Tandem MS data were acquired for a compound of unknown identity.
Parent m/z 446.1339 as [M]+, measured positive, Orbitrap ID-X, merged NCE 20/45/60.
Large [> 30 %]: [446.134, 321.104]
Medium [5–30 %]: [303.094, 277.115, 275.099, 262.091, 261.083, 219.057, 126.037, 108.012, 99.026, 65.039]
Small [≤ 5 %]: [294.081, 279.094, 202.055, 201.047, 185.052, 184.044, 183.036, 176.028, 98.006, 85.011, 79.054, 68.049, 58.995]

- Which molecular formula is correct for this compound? C26H25NO2PS+
- Identify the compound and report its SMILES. Cc1ncsc1CCOC(=O)C[P+](c1ccccc1)(c1ccccc1)c1ccccc1
